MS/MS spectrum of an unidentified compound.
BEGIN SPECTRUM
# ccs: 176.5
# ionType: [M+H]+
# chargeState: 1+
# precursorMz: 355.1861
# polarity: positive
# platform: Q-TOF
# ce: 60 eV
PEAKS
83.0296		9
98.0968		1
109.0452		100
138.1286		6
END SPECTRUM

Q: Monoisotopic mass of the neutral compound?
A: 354.1777
Q: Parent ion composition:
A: C18H28FN2O2S+
Q: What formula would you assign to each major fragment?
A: 138.1286 C9H16N+; 109.0452 C7H6F+
Q: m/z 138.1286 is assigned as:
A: C9H16N+
Q: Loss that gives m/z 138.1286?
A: C9H12FNO2S
Q: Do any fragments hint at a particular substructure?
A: 109.0452 = fluorobenzyl
Q: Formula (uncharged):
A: C18H27FN2O2S
Q: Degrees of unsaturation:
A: 6
Q: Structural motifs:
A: tertiary amine; sulfonamide; benzene ring; piperidine; pyrrolidine; aryl fluoride
Q: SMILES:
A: CC1CCC(C)N1C1CCCN(S(=O)(=O)Cc2ccc(F)cc2)C1
